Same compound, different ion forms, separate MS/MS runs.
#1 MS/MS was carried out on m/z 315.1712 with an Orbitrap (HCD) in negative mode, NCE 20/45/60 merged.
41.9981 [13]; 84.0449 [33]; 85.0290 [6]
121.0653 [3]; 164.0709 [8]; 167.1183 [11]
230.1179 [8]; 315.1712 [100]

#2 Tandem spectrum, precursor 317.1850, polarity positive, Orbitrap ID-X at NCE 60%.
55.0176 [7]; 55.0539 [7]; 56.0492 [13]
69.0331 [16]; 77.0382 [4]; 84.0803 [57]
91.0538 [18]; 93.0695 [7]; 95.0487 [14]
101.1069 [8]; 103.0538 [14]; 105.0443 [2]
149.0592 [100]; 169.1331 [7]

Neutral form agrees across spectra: 316.1785 from 315.1712 as [M-H]-, 316.1777 from 317.1850 as [M+H]+.
formula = C18H24N2O3
fragments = from the [M+H]+ precursor, 149.0592 C9H9O2+, 103.0538 C8H7+, 91.0538 C7H7+, 84.0803 C5H10N+, 69.0331 C4H5O+
name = N-[1-(5-ethyl-2-hydroxybenzoyl)piperidin-4-yl]cyclopropanecarboxamide
smiles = CCc1ccc(O)c(C(=O)N2CCC(NC(=O)C3CC3)CC2)c1
